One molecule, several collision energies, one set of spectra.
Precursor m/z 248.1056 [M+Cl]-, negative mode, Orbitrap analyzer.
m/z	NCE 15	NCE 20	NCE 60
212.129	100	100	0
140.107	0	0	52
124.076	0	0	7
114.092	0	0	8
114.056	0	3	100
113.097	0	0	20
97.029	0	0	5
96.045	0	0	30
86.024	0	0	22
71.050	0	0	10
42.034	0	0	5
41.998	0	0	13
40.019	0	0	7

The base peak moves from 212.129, C11H18NO3-, at the lowest energy to 114.056, C5H8NO2-, at the highest.
Question: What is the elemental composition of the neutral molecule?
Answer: C11H19NO3
Question: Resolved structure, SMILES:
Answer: C1(NC(=O)C(C)C(C)C)(C(=O)O)CCC1
